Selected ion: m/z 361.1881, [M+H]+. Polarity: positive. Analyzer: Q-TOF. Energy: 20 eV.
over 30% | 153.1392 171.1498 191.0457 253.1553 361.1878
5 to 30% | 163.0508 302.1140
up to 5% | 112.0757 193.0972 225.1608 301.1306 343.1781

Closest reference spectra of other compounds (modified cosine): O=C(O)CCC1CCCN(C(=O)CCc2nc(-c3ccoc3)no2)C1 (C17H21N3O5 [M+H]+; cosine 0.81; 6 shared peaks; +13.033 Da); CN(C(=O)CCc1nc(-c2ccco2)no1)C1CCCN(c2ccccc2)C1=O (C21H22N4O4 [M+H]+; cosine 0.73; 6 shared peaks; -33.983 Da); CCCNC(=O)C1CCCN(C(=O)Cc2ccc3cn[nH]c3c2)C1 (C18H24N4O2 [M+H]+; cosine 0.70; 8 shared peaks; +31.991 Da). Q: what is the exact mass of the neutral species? 360.1798. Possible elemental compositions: C17H32Cl2F2O (+2.8 ppm), C18H24N4O4 (+3.0 ppm), C13H24F4N4O3 (+6.6 ppm), C12H29FN4O5S (-9.6 ppm); 57 CHNOPSFCl formulas within 10 ppm. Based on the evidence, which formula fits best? C18H24N4O4. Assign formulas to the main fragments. 191.0457 C9H7N2O3+, 171.1498 C9H19N2O+, 153.1392 C9H17N2+. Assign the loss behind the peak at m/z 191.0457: C9H18N2O. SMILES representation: CCCNC(=O)C1CCCN(C(=O)CCc2nc(-c3ccoc3)no2)C1. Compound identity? 1-{3-[3-(furan-3-yl)-1,2,4-oxadiazol-5-yl]propanoyl}-N-propylpiperidine-3-carboxamide.
